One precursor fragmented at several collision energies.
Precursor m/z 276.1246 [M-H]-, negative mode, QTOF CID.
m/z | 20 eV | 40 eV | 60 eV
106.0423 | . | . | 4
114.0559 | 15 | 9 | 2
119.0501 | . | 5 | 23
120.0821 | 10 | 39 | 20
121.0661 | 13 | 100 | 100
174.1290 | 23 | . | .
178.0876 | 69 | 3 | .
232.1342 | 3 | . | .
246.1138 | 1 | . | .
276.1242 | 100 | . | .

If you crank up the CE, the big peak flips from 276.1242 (C15H18NO4-) to 121.0661 (C8H9O-).
FORMULA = C15H19NO4
SMILES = Cc1ccc(OCC(=O)N2CCC(C(=O)O)C2)cc1C
